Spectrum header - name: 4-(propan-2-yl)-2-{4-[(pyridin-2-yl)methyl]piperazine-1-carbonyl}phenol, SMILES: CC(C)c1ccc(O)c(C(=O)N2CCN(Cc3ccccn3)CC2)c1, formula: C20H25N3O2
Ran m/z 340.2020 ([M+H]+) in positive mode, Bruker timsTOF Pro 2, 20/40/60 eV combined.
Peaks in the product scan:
up to 5%	91.0542 [C7H7+] / 176.1185 [C10H14N3+]
5 to 30%	340.2024 [C20H26N3O2+] / 135.0913 [C8H11N2+] / 99.0920 [C5H11N2+] / 92.0502 [C6H6N+]
over 30%	178.1346 [C10H16N3+] / 163.0761 [C10H11O2+]
CCS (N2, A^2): 189.7
